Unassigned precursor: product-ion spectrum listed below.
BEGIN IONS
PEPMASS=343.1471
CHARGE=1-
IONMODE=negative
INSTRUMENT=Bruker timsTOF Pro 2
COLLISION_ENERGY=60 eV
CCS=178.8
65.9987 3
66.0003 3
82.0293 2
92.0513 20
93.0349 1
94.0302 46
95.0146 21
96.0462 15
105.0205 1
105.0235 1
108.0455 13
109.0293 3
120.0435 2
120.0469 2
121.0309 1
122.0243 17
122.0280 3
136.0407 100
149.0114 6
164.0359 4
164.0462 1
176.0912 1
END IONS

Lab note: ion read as [M-H]-, so M = 343.1471 + 1.0073 = 344.1544 Da.
Of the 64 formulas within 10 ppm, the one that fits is C19H21FN2O3 (+2.2 ppm, RDBE 10).
Main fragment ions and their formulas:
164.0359 C8H6NO3-, loss of C11H14FN
149.0114 C7H3NO3-, loss of C12H17FN
136.0407 C7H6NO2-, loss of C12H14FNO
122.0243 C6H4NO2-, loss of C13H16FNO
108.0455 C6H6NO-, loss of C13H14FNO2
94.0302 C5H4NO-, loss of C14H16FNO2
Which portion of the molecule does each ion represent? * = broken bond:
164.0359 *C(=O)Cn1c(C)cc(O)cc1=O
149.0114 *C(=O)Cn1c(*)cc(O)cc1=O
136.0407 *Cn1c(C)cc(O)cc1=O
122.0243 *n1c(C)cc(O)cc1=O
Compound: 1-(2-{3-[(4-fluorophenyl)methyl]pyrrolidin-1-yl}-2-oxoethyl)-4-hydroxy-6-methyl-1,2-dihydropyridin-2-one. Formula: C19H21FN2O3. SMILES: Cc1cc(O)cc(=O)n1CC(=O)N1CCC(Cc2ccc(F)cc2)C1.
